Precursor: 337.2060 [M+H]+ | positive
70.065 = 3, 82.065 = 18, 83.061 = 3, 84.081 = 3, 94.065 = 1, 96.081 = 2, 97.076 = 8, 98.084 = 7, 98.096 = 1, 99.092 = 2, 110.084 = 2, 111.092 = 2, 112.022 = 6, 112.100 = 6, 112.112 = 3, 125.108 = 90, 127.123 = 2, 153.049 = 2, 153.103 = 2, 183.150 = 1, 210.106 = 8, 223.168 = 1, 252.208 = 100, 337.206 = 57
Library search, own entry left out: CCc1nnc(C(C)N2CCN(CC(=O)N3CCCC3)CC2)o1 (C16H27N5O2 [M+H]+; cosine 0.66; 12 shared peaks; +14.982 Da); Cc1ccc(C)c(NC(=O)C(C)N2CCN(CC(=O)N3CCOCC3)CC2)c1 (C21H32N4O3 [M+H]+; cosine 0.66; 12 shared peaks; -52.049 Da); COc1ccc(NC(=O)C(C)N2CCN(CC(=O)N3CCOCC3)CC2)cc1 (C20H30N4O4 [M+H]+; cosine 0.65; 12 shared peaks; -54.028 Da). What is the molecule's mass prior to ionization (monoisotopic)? 336.1984. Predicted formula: C17H28N4OS. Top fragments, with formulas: 252.208 C14H26N3O+, 210.106 C10H16N3S+, 125.108 C7H13N2+, 112.100 C6H12N2+, 112.022 C5H6NS+, 98.084 C5H10N2+, 97.076 C5H9N2+, 82.065 C5H8N+. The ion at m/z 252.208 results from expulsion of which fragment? C3H3NS. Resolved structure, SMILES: CC(c1nccs1)N1CCN(CC(=O)N2CCCCC2C)CC1. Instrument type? Bruker timsTOF Pro 2. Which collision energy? stepped 20/40/60 eV. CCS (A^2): 184.3.
